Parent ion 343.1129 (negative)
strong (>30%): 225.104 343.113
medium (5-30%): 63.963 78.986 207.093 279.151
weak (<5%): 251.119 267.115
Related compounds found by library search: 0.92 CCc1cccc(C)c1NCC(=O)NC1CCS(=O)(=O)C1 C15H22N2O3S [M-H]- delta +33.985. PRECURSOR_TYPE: [M-H]-. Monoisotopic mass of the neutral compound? 344.1195. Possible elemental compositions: C8H16ClF3N10 (+0.5 ppm), C18H20N2O3S (+2.1 ppm), C15H22Cl2N4O (+9.0 ppm); 81 CHNOPSFCl formulas within 10 ppm. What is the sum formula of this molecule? C18H20N2O3S. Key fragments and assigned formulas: 225.104 C14H13N2O-, 78.986 CH3O2S-, 63.963 O2S-. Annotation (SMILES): O=C(CNc1ccccc1-c1ccccc1)NC1CCS(=O)(=O)C1. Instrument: Bruker timsTOF Pro 2. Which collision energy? stepped 20/40/60 eV. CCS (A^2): 183.0.
